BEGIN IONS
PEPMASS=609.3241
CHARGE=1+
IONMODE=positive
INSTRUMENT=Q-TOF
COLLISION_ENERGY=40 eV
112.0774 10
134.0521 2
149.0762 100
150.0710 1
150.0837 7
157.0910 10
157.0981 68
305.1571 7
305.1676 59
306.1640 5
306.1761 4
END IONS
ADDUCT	[2M+H]+
FORMULA	C17H21FN2O2
NAME	N-[(1S)-6-fluoro-1,2,3,4-tetrahydronaphthalen-1-yl]-1-methyl-6-oxopiperidine-2-carboxamide
SMILES	CN1C(=O)CCCC1C(=O)NC1CCCc2cc(F)ccc21
